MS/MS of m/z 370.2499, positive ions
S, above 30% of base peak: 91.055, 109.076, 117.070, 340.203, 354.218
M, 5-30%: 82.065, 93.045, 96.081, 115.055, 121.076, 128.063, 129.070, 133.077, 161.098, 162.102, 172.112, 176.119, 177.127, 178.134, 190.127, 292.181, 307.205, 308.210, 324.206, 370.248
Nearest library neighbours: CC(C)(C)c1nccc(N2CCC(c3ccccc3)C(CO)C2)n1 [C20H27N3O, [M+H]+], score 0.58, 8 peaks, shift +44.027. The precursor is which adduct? [M+H]+. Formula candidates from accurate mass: C20H36NO3P (-1.8 ppm), C22H31N3O2 (+2.7 ppm), C12H29F2N9O2 (+3.8 ppm); 32 CHNOPSFCl formulas within 10 ppm. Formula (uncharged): C22H31N3O2. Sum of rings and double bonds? 9. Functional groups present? alcohol; methoxy; benzene ring; piperidine; pyrimidine. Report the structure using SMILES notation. COCc1cc(N2CCC(c3ccccc3)C(CO)C2)nc(C(C)(C)C)n1. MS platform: Bruker timsTOF Pro 2. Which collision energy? 60 eV. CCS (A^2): 197.5.
